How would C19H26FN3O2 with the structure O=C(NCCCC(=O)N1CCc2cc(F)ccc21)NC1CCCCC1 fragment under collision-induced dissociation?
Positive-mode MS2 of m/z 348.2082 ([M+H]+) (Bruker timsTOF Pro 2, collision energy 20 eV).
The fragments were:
# M/Z  Int.
249.1040  100
223.1247  44
206.0982  43
100.1126  33
138.0721  14
348.2091  8
86.0603  7
Ion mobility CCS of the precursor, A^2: 191.9
